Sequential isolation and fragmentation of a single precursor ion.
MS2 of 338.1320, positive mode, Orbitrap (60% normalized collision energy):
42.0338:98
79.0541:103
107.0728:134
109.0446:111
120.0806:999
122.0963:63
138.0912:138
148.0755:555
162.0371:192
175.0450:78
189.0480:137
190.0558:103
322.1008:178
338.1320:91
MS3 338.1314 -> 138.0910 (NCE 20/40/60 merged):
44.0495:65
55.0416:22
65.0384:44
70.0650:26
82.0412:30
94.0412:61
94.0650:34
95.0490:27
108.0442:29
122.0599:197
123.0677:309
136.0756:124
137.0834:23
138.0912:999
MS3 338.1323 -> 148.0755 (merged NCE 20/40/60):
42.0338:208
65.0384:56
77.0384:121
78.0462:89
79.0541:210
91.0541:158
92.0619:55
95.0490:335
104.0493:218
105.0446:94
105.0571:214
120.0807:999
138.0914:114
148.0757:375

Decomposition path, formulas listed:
C19H20N3OS+ -(C10H10N2S)-> C9H10NO+
Question: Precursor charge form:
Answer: [M+H]+
Question: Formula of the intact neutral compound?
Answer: C19H19N3OS
Question: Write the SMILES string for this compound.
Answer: CN(C)c1cccc(C(=O)NCc2ccnc(-c3ccsc3)c2)c1
